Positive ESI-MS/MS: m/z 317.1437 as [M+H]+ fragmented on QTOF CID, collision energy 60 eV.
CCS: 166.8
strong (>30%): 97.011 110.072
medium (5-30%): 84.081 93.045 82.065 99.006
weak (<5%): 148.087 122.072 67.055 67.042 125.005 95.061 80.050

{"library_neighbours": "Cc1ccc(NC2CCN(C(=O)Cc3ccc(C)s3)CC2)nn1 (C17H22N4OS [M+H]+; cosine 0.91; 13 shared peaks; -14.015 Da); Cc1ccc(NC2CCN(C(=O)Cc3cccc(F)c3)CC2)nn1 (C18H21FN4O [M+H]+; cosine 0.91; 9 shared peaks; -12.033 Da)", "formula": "C16H20N4OS", "fragments": "110.072 C5H8N3+, 97.011 C5H5S+, 93.045 C5H5N2+, 84.081 C5H10N+, 82.065 C5H8N+", "diagnostic_ions": "84.081 = tetrahydropyridinium (piperidine type)", "rdbe": "9", "smiles": "Cc1ccc(NC2CCN(C(=O)Cc3cccs3)CC2)nn1", "name": "1-{4-[(6-methylpyridazin-3-yl)amino]piperidin-1-yl}-2-(thiophen-2-yl)ethan-1-one"}
